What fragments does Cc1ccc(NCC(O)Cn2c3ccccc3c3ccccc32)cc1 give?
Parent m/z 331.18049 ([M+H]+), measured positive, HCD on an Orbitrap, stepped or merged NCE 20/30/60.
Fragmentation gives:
120.08058: 0.28
131.07283: 0.05
146.09624: 0.11
164.10686: 0.04
180.08075: 1.00
191.07303: 0.06
204.08090: 0.04
205.08891: 0.04
206.09641: 0.26
224.10715: 0.07
331.18067: 0.31
